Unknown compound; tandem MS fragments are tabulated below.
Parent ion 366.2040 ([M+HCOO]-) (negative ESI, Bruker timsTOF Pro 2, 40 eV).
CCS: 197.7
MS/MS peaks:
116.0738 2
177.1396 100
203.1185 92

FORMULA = C17H27N3O3
SMILES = CCC(C)c1nc(C)c(CC(=O)N2CC(O)CC2CO)c(C)n1
NAME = 2-[2-(butan-2-yl)-4,6-dimethylpyrimidin-5-yl]-1-[4-hydroxy-2-(hydroxymethyl)pyrrolidin-1-yl]ethan-1-one
